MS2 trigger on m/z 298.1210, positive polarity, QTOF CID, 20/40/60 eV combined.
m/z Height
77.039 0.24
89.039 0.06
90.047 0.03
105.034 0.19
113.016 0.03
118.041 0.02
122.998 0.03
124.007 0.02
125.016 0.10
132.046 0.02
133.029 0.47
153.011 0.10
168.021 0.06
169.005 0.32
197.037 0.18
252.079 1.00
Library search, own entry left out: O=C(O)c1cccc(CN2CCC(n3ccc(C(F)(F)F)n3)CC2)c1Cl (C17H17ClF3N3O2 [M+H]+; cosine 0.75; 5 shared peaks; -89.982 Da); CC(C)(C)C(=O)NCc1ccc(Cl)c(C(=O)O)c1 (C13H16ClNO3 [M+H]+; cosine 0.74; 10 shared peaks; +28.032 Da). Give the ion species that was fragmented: [M+H]+. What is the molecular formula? C15H20ClNO3. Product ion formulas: 252.079 C13H15ClNO2+; 169.005 C8H6ClO2+; 133.029 C8H5O2+; 105.034 C7H5O+; 77.039 C6H5+. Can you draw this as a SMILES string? C(NC(=O)C(C)(C)C)c1ccc(Cl)c(C(=O)OCC)c1.
